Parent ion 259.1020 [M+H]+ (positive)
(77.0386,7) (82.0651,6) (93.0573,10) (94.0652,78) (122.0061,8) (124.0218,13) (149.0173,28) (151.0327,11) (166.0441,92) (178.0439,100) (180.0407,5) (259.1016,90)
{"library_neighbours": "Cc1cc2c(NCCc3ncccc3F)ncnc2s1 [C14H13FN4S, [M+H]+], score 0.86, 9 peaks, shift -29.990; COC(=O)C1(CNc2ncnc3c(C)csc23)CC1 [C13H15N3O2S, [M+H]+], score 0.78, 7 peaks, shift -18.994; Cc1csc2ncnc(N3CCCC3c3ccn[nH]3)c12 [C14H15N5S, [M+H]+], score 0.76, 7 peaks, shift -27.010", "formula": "C13H14N4S", "smiles": "C(Cc1ccc[nH]1)Nc1ncnc2sc(C)cc12", "name": "6-methyl-N-[2-(1H-pyrrol-2-yl)ethyl]thieno[2,3-d]pyrimidin-4-amine", "instrument": "Bruker timsTOF Pro 2", "collision_energy": "stepped 20/40/60 eV", "ccs": "157.9"}
